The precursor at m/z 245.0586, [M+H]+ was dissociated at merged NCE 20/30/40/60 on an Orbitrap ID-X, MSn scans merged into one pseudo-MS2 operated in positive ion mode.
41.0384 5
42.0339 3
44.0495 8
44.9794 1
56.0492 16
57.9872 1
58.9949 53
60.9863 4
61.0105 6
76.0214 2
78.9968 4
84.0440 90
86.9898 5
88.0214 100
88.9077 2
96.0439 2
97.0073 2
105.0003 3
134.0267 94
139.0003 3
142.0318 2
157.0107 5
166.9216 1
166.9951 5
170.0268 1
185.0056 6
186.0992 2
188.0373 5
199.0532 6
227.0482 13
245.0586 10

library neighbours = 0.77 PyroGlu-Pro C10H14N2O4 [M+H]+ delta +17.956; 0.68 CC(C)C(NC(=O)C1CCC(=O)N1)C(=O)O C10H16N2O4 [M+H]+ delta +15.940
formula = C9H12N2O4S
class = Carboxylic acids and derivatives / Amino acids, peptides, and analogues
name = Pidotimod
smiles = O=C1CCC(C(=O)N2CSCC2C(=O)O)N1
